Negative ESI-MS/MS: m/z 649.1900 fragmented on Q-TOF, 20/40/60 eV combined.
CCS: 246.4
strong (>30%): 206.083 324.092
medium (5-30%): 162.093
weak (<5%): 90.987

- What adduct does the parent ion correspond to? [2M-H]-
- So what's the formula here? C15H19NO5S
- Annotate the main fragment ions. 324.092 C15H18NO5S-, 206.083 C11H12NO3-, 162.093 C10H12NO-, 90.987 C2H3O2S-
- SMILES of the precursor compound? c1ccc(C(=O)N(CCC)C2CCS(=O)(=O)C2)cc1C(=O)O
